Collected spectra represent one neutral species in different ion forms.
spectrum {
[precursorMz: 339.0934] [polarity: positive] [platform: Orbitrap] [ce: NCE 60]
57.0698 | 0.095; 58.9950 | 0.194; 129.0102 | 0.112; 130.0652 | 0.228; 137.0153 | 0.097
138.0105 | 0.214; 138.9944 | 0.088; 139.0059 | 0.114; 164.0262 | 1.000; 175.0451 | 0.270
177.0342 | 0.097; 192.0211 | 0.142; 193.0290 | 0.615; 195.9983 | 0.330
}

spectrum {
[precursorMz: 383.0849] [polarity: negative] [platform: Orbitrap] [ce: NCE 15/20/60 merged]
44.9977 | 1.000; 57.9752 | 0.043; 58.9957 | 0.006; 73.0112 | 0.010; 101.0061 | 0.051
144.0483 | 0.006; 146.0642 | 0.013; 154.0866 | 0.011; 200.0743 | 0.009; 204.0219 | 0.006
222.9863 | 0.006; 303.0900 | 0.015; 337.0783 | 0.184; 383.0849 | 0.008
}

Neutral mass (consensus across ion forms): 338.0861 from 339.0934 as [M+H]+, 338.0867 from 383.0849 as [M+HCOO]-
- Formula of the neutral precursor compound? C16H19ClN2O2S
- Label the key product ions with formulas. from the [M+HCOO]- precursor, 337.0783 C16H18ClN2O2S-, 57.9752 CNS-
- Output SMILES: CC(C)(C)NC(=O)CSCc1cc(-c2ccc(Cl)cc2)no1
